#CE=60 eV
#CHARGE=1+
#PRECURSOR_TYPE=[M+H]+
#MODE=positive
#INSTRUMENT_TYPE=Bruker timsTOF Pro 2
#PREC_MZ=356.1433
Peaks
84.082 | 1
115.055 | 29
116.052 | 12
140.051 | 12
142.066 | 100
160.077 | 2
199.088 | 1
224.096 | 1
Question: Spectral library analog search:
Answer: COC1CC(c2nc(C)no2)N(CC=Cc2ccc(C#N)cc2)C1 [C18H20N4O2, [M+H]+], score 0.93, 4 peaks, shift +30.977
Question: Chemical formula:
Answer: C19H21N3O2S
Question: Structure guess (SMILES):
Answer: Cc1cc(C(=O)N2CSCC2C(=O)N2CCCC2)nc2ccccc12
Question: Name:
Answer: 4-methyl-2-[4-(pyrrolidine-1-carbonyl)-1,3-thiazolidine-3-carbonyl]quinoline
